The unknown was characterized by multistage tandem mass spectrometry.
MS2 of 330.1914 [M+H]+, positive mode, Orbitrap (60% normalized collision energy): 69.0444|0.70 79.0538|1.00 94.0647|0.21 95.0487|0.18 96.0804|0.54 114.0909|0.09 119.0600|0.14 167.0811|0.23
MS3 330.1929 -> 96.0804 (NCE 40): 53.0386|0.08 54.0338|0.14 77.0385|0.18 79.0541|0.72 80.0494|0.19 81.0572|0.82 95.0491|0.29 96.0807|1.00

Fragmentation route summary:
C17H24N5O2+ -(C11H14N4O2)-> C6H10N+
Formula: C17H23N5O2
Smiles: O=C(NC1CC(Cn2cccn2)CC1O)c1[nH]ncc1C1CCC1
